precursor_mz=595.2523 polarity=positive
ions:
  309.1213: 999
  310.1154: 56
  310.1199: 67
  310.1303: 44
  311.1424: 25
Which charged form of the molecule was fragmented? [2M+Na]+. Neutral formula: C16H18N2O3. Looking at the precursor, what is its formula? C32H36N4NaO6+. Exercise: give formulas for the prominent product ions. 309.1213 C16H18N2NaO3+. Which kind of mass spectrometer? Bruker timsTOF Pro 2. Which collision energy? 20 eV. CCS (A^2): 238.1.
